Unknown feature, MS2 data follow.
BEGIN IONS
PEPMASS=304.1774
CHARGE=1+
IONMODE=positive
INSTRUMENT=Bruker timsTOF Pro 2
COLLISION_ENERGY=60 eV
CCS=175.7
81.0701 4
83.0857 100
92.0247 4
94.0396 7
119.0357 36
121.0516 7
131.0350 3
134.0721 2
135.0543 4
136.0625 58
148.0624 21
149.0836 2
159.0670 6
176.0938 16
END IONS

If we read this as [M+H]+, the neutral should be 304.1774 - 1.0073 = 303.1701 Da.
Exam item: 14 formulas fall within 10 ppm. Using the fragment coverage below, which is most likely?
C12H22FN5O3 -1.8 ppm, 81%
C15H21N5O2 +2.0 ppm, 100%
C13H26N3O3P -3.5 ppm, 96%
C14H26ClN3O2 -4.1 ppm, 93%
C14H25NO6 +6.4 ppm, 73%
Record: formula C15H21N5O2; mass accuracy +2.0 ppm; RDBE 8; chosen by fragment support.
Can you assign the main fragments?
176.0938 C8H10N5+, loss of C7H12O2
148.0624 C6H6N5+, loss of C9H16O2
136.0625 C5H6N5+, loss of C10H16O2; protonated adenine
119.0357 C5H3N4+, loss of C10H19NO2
83.0857 C6H11+, loss of C9H11N5O2
Assign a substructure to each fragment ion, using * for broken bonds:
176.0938 *CCCn1cnc2c(N)ncnc21
148.0624 *Cn1cnc2c(N)ncnc21
136.0625 *n1cnc2c(N)ncnc21
119.0357 *c1ncnc2c1ncn2*
Structure: Nc1ncnc2c1ncn2CCCOC(=O)C1CCCCC1 (C15H21N5O2).
